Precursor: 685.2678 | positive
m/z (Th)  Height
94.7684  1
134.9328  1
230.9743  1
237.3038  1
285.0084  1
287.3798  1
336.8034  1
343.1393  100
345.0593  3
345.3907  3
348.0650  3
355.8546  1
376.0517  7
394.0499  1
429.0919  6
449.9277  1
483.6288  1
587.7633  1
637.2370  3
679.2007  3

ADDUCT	[2M+H]+
FORMULA	C15H17F3N4O2
INSTRUMENT	Bruker timsTOF Pro 2
COLLISION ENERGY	20 eV
CCS	235.8
